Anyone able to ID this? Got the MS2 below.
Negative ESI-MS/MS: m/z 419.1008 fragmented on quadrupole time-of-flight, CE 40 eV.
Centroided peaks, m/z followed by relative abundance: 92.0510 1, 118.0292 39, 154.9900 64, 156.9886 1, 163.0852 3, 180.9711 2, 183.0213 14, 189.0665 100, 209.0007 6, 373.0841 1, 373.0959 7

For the [M+HCOO]- case the neutral comes to 419.1008 - 44.9982 = 374.1026 Da.
140 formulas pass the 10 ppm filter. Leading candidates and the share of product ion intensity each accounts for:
C14H20Cl2N6O2 +0.3 ppm, 100%
C15H17F3N4O2S +0.4 ppm, 100%
C18H19N2O5P -1.5 ppm, 100%
C19H19ClN2O4 -2.0 ppm, 100%
Coverage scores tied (C19H19ClN2O4, C14H20Cl2N6O2); formula set to C19H19ClN2O4 (-2.0 ppm, RDBE 11).
Going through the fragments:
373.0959 C19H18ClN2O4-, loss of formic acid from the adduct (CH2O2)
189.0665 C10H9N2O2-, loss of C10H11ClO4
183.0213 C9H8ClO2-, loss of C11H12N2O4
154.9900 C7H4ClO2-, loss of C13H16N2O4
118.0292 C7H4NO-, loss of C13H16ClNO5
Final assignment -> 3-[2-(8-chloro-2,3-dihydro-1,4-benzodioxin-6-yl)acetamido]-N-ethylbenzamide, C19H19ClN2O4, CCNC(=O)c1cccc(NC(=O)Cc2cc(Cl)c3c(c2)OCCO3)c1
